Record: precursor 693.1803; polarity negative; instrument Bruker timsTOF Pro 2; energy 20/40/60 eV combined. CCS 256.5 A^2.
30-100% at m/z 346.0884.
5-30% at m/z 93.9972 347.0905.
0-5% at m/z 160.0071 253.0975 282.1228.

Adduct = [2M-H]-
Neutral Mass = 347.0940
Formula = C16H17N3O4S
Smiles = CCn1ccc2ccc(NC(=O)c3coc(S(=O)(=O)NC)c3)cc21
